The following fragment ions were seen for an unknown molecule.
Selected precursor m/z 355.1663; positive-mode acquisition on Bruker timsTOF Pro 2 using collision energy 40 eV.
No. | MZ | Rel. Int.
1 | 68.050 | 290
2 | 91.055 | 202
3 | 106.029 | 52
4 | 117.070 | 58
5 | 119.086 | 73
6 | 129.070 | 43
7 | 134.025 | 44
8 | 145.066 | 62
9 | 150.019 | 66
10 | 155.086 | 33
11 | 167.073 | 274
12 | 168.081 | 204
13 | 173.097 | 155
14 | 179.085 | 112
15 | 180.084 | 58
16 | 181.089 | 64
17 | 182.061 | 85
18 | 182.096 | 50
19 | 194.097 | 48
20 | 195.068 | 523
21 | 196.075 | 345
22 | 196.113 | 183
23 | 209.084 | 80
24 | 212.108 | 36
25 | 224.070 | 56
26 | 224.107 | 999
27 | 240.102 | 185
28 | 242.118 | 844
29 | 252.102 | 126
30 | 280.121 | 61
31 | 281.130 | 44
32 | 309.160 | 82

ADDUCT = [M+H]+
FORMULA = C20H22N2O4
SMILES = O=C(O)c1ccc(C(=O)N2CCC(OCCCc3ccccc3)C2)cn1
